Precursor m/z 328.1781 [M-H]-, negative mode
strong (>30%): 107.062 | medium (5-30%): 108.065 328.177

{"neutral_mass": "329.1852", "formula": "C17H23N5O2", "smiles": "CCn1cc(C2OCCCC2NC(=O)Nc2cnccc2C)cn1", "instrument": "Bruker timsTOF Pro 2", "collision_energy": "20 eV", "ccs": "181.9"}
